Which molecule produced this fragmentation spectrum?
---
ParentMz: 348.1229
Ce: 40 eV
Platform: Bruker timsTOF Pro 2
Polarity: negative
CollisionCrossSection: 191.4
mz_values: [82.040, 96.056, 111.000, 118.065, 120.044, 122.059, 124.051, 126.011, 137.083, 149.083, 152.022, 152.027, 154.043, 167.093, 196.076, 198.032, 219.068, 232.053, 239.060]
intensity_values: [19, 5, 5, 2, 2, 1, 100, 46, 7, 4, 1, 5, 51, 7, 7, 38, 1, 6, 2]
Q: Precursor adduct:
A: [M-H]-
Q: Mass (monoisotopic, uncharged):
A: 349.1306
Q: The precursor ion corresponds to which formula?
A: C16H19ClN5O2-
Q: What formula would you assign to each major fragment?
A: 232.053 C13H11ClNO-, 198.032 C9H9ClNO2-, 167.093 C7H11N4O-, 154.043 C8H9ClN-, 137.083 C6H9N4-, 126.011 C6H5ClN-, 124.051 C5H6N3O-, 82.040 C3H4N3-
Q: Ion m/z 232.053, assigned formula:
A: C13H11ClNO-
Q: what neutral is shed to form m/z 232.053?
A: C3H8N4O
Q: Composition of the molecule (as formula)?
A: C16H20ClN5O2
Q: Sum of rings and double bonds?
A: 9
Q: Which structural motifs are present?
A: amide, aniline nitrogen, benzene ring, morpholine, aryl chloride
Q: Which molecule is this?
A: 4-chloro-N-ethyl-2-[2-(3-methyl-1H-1,2,4-triazol-5-yl)morpholine-4-carbonyl]aniline
Q: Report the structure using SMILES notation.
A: CCNc1ccc(Cl)cc1C(=O)N1CCOC(c2nc(C)n[nH]2)C1
